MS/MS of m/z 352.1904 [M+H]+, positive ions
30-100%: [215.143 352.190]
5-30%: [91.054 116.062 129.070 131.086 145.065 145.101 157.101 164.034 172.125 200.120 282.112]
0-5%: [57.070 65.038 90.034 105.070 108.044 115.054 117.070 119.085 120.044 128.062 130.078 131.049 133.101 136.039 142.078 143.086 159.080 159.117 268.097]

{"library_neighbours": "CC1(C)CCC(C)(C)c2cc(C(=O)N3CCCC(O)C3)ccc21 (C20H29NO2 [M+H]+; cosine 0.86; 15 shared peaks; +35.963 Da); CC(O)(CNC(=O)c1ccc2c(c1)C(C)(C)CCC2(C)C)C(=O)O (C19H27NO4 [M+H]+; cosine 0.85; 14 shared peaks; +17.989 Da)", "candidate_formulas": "C22H25NO3 (-0.9 ppm), C16H26N5O2P (+2.0 ppm), C15H25N7OS (-2.9 ppm), C16H31Cl2N3O (-3.7 ppm), C15H30FN3OS2 (+4.8 ppm); 20 CHNOPSFCl formulas within 5 ppm", "formula": "C22H25NO3", "fragments": "215.143 C15H19O+, 172.125 C13H16+, 145.101 C11H13+, 145.065 C10H9O+, 131.086 C10H11+", "smiles": "CC1(C)CCC(C)(C)c2cc(C(=O)Nc3ccc(C(=O)O)cc3)ccc21", "instrument": "Orbitrap ID-X, MSn scans merged into one pseudo-MS2", "collision_energy": "merged NCE 20/40/45/60"}
